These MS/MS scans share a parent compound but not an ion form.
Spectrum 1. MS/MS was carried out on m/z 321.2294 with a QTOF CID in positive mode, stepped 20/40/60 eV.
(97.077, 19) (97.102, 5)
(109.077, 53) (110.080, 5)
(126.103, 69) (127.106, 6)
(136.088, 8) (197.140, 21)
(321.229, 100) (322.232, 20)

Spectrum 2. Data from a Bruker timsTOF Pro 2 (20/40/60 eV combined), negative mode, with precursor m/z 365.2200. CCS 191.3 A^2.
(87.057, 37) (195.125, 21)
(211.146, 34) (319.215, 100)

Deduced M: 320.2221 from 321.2294 as [M+H]+; 320.2218 from 365.2200 as [M+HCOO]-.
Formula	C17H28N4O2
Fragments	from the [M+H]+ precursor, 197.140 C9H17N4O+, 136.088 C7H10N3+, 126.103 C6H12N3+, 109.077 C6H9N2+, 97.077 C5H9N2+
Smiles	C(Cc1nccn1C)NC(=O)C(C)NC(=O)CC1CCCCC1
